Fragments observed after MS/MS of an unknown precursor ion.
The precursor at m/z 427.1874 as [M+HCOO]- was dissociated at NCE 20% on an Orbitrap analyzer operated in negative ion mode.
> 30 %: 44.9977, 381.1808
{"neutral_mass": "382.1893", "precursor_ion": "C23H27N2O6-", "fragments": "381.1808 C22H25N2O4-", "neutral_losses": "CH2O2 (formic acid from the adduct) to 381.1808", "formula": "C22H26N2O4", "rdbe": "11", "groups": "amide; lactam; methoxy; benzene ring", "smiles": "COc1ccc(CCC(=O)Nc2ccc(OC)c(N3CCCCC3=O)c2)cc1"}
